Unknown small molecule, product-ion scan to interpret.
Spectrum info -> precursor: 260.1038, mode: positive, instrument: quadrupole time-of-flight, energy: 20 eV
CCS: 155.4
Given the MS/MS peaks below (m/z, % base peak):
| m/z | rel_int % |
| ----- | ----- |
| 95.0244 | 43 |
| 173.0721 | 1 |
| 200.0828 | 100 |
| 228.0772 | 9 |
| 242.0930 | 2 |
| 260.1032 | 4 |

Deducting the [M+H]+ adduct from the precursor gives 260.1038 - 1.0073 = 259.0965 Da.
Even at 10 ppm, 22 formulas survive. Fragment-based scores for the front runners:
C10H14FN3O4 -1.2 ppm, 100%
C11H18NO4P -3.2 ppm, 100%
C13H13N3O3 +3.2 ppm, 100%
C12H18ClNO3 -3.9 ppm, 100%
C8H14ClN7O +6.5 ppm, 100%
Tied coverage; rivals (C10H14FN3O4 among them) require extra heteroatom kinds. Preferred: C13H13N3O3, +3.2 ppm, RDBE 9.
Main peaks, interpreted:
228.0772 C12H10N3O2+, loss of methanol (CH4O)
200.0828 C11H10N3O+, loss of C2H4O2
95.0244 C4H3N2O+, loss of C9H11NO2
Fragment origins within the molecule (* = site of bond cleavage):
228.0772 *C(=O)Cc1cccc(NC(=O)c2cc[nH]n2)c1
200.0828 *Cc1cccc(NC(=O)c2cc[nH]n2)c1
95.0244 *C(=O)c1cc[nH]n1
Candidate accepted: COC(=O)Cc1cccc(NC(=O)c2cc[nH]n2)c1, C13H13N3O3.
